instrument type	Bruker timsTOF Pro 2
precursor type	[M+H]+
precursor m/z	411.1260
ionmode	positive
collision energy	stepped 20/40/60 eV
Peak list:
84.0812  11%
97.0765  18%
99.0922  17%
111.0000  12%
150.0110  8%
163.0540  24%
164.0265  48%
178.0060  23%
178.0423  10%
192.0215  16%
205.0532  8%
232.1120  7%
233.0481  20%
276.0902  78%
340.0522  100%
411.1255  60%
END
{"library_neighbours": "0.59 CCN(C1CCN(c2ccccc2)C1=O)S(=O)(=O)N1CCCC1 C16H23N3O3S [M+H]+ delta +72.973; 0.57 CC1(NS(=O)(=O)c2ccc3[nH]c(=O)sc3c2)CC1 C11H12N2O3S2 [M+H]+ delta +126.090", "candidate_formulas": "C18H23ClN4O3S (+1.9 ppm), C24H23FOS2 (+3.1 ppm), C27H14N4O (+4.8 ppm); 213 CHNOPSFCl formulas within 10 ppm", "formula": "C18H23ClN4O3S", "fragments": "340.0522 C14H15ClN3O3S+; 276.0902 C14H15ClN3O+; 164.0265 C9H7ClN+", "neutral_losses": "C4H9N (pyrrolidine) to 340.0522", "smiles": "c1(Cl)ccc(-c2cc(CN3CCN(S(=O)(=O)N4CCCC4)CC3)on2)cc1"}
